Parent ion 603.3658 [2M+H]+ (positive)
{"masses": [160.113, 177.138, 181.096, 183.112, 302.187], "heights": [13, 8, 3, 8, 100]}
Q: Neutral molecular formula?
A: C17H23N3O2
Q: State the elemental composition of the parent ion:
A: C34H47N6O4+
Q: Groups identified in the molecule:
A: amide; lactam; aniline nitrogen; benzene ring
Q: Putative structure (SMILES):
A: CC1CN(C)c2ccccc2CN1C(=O)C1CCNC(=O)C1
Q: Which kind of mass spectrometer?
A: Bruker timsTOF Pro 2
Q: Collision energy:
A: 20/40/60 eV combined
Q: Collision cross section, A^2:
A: 235.4
